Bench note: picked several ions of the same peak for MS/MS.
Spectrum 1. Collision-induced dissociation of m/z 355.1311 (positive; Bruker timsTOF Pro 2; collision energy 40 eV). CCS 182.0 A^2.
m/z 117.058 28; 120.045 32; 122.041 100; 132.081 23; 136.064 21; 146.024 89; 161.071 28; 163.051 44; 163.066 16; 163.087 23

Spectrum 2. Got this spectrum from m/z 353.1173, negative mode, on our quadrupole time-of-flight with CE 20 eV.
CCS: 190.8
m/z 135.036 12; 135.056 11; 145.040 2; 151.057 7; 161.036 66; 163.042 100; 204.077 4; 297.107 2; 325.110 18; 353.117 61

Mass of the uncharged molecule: 354.1238 from 355.1311 as [M+H]+; 354.1246 from 353.1173 as [M-H]-.
Which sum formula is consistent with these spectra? C17H15FN6O2
MS2 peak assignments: from the [M+H]+ precursor, 163.087 C9H11N2O+; 163.051 C8H7N2O2+; 161.071 C9H9N2O+; 146.024 C8H4NO2+; 120.045 C7H6NO+
Any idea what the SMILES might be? CC(C(=O)Nc1ccc(C(N)=O)cc1)n1nnc(-c2ccc(F)cc2)n1
Proposed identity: 4-{2-[5-(4-fluorophenyl)-2H-1,2,3,4-tetrazol-2-yl]propanamido}benzamide
